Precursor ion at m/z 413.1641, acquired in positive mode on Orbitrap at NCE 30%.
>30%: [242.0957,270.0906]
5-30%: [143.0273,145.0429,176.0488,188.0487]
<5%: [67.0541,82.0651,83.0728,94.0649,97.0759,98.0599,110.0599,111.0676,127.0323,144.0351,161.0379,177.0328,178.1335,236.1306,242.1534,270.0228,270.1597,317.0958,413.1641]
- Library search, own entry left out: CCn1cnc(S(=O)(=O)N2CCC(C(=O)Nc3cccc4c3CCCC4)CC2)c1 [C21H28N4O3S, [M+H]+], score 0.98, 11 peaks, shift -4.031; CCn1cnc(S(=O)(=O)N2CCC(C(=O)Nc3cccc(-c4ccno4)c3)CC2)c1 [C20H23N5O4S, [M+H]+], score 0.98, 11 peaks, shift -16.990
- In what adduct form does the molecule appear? [M+H]+
- Which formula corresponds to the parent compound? C21H24N4O3S
- Ion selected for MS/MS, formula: C21H25N4O3S+
- Identify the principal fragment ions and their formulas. 270.0906 C11H16N3O3S+; 242.0957 C10H16N3O2S+; 188.0487 C6H10N3O2S+; 176.0488 C5H10N3O2S+; 161.0379 C5H9N2O2S+; 145.0429 C5H9N2OS+; 143.0273 C5H7N2OS+; 110.0599 C6H8NO+
- What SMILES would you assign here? O=S(=O)(c1cn(CC)cn1)N1CCC(C(=O)Nc2cccc3ccccc23)CC1
- Chemical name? 1-[(1-ETHYL-1H-IMIDAZOL-4-YL)SULFONYL]-N-(NAPHTHALEN-1-YL)PIPERIDINE-4-CARBOXAMIDE
